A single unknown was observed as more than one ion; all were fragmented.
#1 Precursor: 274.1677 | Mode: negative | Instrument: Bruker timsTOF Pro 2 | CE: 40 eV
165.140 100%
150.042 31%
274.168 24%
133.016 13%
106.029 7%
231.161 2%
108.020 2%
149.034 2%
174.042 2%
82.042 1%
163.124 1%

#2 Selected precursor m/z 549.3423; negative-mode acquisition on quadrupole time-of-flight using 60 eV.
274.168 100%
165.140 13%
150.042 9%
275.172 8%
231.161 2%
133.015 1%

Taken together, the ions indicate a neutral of 275.1750 from 274.1677 as [M-H]-; 275.1748 from 549.3423 as [2M-H]-.
State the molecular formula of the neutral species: C14H21N5O. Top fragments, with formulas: from the [M-H]- precursor, 150.042 C5H4N5O-, 133.016 C5HN4O-. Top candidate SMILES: CC(C)(C)C1CCCC1Nc1nc(=O)c2cn[nH]c2[nH]1.
